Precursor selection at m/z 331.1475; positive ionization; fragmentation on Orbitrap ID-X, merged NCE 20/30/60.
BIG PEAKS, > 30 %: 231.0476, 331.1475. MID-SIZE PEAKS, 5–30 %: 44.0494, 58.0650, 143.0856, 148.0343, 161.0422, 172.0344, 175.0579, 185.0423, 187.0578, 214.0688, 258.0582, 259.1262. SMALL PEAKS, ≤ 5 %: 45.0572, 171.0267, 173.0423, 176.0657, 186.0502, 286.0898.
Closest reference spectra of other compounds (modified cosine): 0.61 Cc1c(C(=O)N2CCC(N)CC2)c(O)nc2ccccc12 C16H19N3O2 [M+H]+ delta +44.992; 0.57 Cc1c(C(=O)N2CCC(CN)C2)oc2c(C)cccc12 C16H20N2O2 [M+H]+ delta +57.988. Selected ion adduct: [M+H]+. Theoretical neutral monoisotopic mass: 330.1402. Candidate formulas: C18H22N2O2S (+0.1 ppm), C15H26ClF3S (+1.9 ppm), C11H19FN8OS (+4.7 ppm); 30 CHNOPSFCl formulas within 5 ppm. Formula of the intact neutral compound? C18H22N2O2S. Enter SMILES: CCOC(=O)C(C#N)(CCN(C)C)c1csc2ccc(C)cc12.
